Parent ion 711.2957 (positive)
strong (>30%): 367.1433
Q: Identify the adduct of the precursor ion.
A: [2M+Na]+
Q: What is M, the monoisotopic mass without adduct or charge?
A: 344.1536
Q: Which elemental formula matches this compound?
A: C19H21FN2O3
Q: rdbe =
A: 10
Q: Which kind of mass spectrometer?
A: Bruker timsTOF Pro 2
Q: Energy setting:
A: 20/40/60 eV combined
Q: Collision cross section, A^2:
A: 267.6
